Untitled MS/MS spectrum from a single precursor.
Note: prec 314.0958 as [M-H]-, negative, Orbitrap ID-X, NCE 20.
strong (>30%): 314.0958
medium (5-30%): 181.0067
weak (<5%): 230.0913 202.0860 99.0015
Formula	C16H17N3O2S
Smiles	c1(C)cc(C)ccc1N1CC(C(=O)Nc2nccs2)CC1=O
